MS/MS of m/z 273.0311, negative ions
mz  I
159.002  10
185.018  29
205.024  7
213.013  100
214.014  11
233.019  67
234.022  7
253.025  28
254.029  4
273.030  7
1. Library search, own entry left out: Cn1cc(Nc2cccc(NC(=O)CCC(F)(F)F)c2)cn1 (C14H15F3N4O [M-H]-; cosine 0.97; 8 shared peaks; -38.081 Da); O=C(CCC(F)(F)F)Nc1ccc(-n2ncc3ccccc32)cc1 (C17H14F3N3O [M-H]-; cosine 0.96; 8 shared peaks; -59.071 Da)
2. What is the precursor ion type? [M-H]-
3. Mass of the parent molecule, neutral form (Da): 274.0388
4. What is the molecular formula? C11H9F3N2OS
5. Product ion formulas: 233.019 C11H6FN2OS-; 213.013 C11H5N2OS-; 185.018 C10H5N2S-
6. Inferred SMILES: c1cc2sncc2cc1NC(=O)CCC(F)(F)F
7. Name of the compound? N-(1,2-benzothiazol-5-yl)-4,4,4-trifluorobutanamide
8. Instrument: Bruker timsTOF Pro 2
9. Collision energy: 20 eV
10. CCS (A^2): 177.6
